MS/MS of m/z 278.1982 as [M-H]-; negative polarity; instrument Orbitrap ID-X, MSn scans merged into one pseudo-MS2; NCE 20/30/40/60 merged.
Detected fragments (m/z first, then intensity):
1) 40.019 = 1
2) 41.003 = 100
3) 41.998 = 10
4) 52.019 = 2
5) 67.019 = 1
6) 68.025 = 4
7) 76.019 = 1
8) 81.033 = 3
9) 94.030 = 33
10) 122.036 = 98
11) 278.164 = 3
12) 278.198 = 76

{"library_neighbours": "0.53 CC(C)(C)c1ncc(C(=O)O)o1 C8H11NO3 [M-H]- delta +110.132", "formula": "C14H25N5O", "fragments": "122.036 C5H4N3O-, 94.030 C5H4NO-, 68.025 C2H2N3-, 41.998 CNO-, 41.003 C2HO-", "diagnostic_ions": "41.998 = cyanate", "groups": "amide; tertiary amine; piperazine", "smiles": "CC(C)CC1CN(C)CCN1C(=O)CCc1cn[nH]n1"}
